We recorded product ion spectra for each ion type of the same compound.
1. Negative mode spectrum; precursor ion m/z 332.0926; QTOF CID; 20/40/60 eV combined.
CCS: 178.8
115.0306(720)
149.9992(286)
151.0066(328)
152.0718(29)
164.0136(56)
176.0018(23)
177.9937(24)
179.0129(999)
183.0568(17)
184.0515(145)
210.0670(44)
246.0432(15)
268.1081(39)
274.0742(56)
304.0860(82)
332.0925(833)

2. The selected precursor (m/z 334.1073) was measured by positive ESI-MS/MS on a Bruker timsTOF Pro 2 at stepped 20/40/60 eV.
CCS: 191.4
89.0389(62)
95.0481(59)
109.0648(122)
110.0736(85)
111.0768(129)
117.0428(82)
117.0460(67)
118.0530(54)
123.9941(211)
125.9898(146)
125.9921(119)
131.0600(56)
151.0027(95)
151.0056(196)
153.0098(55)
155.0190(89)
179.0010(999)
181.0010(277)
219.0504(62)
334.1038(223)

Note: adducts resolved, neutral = 333.0999 from 332.0926 as [M-H]-, 333.1000 from 334.1073 as [M+H]+.
{"formula": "C15H16ClN5O2", "fragments": "from the [M+H]+ precursor, 123.9941 C6H3ClN+; 109.0648 C7H9O+; 95.0481 C6H7O+", "smiles": "CC1(C)OCC2CC21NC(=O)c1ccc(-n2cnnn2)cc1Cl", "name": "2-chloro-N-{2,2-dimethyl-3-oxabicyclo[3.1.0]hexan-1-yl}-4-(1H-1,2,3,4-tetrazol-1-yl)benzamide"}
